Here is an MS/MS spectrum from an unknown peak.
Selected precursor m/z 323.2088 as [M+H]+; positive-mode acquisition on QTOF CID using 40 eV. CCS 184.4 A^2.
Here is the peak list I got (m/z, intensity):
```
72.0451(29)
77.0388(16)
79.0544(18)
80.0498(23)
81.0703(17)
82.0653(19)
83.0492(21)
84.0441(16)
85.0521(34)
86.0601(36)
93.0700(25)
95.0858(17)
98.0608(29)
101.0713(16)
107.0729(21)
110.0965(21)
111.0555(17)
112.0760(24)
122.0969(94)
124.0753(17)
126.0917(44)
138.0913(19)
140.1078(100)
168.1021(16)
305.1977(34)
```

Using [M+H]+, the arithmetic 323.2088 - 1.0073 gives 322.2015 Da for M.
There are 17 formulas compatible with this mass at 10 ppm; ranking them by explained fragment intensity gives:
C16H26N4O3 +3.2 ppm, 100%
C9H26N10OS +1.1 ppm, 98%
C10H27N8O2P +6.4 ppm, 98%
Preferred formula C16H26N4O3 -- +3.2 ppm, RDBE 6, strongest fragment support.
Breaking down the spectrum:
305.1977 C16H25N4O2+, loss of water (H2O)
140.1078 C8H14NO+, loss of C8H13N3O2
126.0917 C7H12NO+, loss of C9H15N3O2
122.0969 C8H12N+, loss of C8H15N3O3
86.0601 C4H8NO+, loss of C12H19N3O2
Compound: CC(C)C(O)Cc1cn(CC(=O)N2CCOCC2C2CC2)nn1; Formula: C16H26N4O3
